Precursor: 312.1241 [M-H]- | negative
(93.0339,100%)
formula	C18H19NO4
precursor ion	C18H18NO4-
fragments	93.0339 C6H5O-
smiles	CCOC(=O)c1cccc(NC(=O)CCOc2ccccc2)c1
name	ethyl 3-(3-phenoxypropanoylamino)benzoate
instrument	Orbitrap ID-X
collision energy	60% (normalized)
